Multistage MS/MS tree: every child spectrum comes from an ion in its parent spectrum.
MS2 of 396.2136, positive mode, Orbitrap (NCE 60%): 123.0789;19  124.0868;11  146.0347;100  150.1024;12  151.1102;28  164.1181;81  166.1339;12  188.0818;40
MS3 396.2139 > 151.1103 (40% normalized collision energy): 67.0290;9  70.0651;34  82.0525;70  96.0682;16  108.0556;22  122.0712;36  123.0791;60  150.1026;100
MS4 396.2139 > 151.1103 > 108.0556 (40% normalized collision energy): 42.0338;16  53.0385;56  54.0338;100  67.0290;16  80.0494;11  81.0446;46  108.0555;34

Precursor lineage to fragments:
C20H26N7O2+ -(C12H13N4O2)-> C8H13N3+ -(C3H7)-> C5H6N3+
1. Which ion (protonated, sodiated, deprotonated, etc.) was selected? [M+H]+
2. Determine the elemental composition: C20H25N7O2
3. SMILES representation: Cc1cc(N2CCCC(NC(=O)c3cnc4c(cnn4C(C)C)c3)C2=O)n(C)n1
